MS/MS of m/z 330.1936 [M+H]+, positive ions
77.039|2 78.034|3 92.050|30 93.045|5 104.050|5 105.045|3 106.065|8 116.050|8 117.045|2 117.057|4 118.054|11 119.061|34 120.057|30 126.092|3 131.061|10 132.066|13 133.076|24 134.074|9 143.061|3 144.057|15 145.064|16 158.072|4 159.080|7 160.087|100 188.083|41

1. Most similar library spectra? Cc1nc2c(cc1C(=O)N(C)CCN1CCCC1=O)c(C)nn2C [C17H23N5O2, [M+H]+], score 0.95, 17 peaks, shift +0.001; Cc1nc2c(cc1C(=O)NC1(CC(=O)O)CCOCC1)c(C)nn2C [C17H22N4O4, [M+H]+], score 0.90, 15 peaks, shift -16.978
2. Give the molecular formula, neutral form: C17H23N5O2
3. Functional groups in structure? amide; lactam; pyridine; pyrazole
4. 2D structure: C(=O)(NC(C)CN1CCCC1=O)c1cc2c(C)nn(C)c2nc1C
5. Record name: 1,3,6-trimethyl-N-[1-(2-oxopyrrolidin-1-yl)propan-2-yl]-1H-pyrazolo[3,4-b]pyridine-5-carboxamide
6. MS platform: Bruker timsTOF Pro 2
7. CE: 60 eV
